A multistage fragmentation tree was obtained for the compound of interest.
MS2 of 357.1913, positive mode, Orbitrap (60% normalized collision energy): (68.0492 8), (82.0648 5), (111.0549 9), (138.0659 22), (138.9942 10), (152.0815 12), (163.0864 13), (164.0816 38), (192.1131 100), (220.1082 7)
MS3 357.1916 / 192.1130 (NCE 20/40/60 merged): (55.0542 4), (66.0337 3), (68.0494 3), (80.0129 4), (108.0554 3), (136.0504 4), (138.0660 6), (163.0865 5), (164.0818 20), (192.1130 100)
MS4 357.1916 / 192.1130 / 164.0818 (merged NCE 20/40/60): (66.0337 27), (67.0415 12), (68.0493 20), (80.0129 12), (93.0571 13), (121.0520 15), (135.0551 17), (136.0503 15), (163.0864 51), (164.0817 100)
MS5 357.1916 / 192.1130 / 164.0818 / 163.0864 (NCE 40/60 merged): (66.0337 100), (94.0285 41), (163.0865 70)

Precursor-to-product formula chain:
C19H25N4O3+, minus C9H11NO2 gives C10H14N3O+, minus C2H4 gives C8H10N3O+
{"adduct": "[M+H]+", "formula": "C19H24N4O3", "smiles": "COc1ccc(C)cc1NC(=O)C1CCCN(c2ccc(=O)n(C)n2)C1"}
